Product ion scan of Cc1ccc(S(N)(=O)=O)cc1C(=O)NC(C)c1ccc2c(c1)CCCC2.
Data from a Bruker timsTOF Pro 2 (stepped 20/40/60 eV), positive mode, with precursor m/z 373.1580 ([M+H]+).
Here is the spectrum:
91.055 : 3% [C7H7+]; 115.055 : 3% [C9H7+]; 117.070 : 33% [C9H9+]; 130.078 : 2% [C10H10+]; 131.086 : 11% [C10H11+]; 159.117 : 100% [C12H15+]; 198.023 : 3% [C8H8NO3S+]; 215.049 : 3%
